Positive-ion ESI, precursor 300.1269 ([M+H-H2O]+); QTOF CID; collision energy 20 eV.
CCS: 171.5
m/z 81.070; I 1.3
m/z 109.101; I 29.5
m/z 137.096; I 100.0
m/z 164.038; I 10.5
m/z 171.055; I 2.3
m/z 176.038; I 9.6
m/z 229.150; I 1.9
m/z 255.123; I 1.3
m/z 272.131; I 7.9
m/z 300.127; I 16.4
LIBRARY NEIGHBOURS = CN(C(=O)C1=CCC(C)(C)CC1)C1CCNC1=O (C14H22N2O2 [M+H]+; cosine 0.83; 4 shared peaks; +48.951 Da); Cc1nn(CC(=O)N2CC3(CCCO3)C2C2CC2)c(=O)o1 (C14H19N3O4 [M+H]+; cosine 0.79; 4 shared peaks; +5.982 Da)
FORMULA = C14H23NO5S
PRECURSOR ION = C14H22NO4S+
FRAGMENTS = 164.038 C5H10NO3S+; 137.096 C9H13O+; 109.101 C8H13+
GROUPS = carboxylic acid, amide, sulfone
SMILES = O=C(O)C(CNC(=O)C1CCCS1(=O)=O)C1CCCCC1
